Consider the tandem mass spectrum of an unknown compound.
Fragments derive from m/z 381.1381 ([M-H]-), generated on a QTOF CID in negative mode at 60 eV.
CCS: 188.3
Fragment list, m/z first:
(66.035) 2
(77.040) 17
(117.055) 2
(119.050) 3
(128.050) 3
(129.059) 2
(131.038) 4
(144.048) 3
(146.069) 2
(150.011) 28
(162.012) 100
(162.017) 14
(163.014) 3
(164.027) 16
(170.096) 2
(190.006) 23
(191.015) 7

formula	C22H23ClN2O2
smiles	O=C(Cc1c[nH]c2cc(Cl)ccc12)N(Cc1ccccc1)C(CO)C1CC1
name	N-benzyl-2-(6-chloro-1H-indol-3-yl)-N-(1-cyclopropyl-2-hydroxyethyl)acetamide
